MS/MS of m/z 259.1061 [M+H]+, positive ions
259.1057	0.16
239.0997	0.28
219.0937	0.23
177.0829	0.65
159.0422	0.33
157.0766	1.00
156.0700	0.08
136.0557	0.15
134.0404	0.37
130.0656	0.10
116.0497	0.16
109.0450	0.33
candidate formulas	C9H14F4N2O2 (-1.2 ppm), C12H13F3N2O (+3.2 ppm), C10H10N8O (+4.1 ppm); 24 CHNOPSFCl formulas within 10 ppm
formula	C12H13F3N2O
fragments	159.0422 C8H6F3+; 157.0766 C10H9N2+; 134.0404 C8H5FN+
groups	lactam; primary amine; benzene ring; trifluoromethyl
smiles	NC1CC(=O)N(Cc2ccccc2C(F)(F)F)C1
instrument	Bruker timsTOF Pro 2
collision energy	20/40/60 eV combined
ccs	147.7
